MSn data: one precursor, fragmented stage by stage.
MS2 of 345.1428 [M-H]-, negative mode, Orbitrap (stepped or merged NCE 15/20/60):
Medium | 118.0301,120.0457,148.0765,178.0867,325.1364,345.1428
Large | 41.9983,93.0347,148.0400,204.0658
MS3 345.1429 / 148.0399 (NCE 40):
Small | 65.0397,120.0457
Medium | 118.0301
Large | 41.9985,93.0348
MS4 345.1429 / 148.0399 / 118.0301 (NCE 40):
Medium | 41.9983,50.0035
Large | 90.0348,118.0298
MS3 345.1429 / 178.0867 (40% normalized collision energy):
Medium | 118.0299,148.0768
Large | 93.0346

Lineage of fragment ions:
C16H20F3N2O3-, minus C8H14F3NO gives C8H6NO2-, minus CH2O gives C7H4NO-
C16H20F3N2O3-, minus C6H8F3NO gives C10H12NO2-
{"formula": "C16H21F3N2O3", "smiles": "CC(C)C(NC(=O)NC1c2ccccc2OCC1CO)C(F)(F)F"}
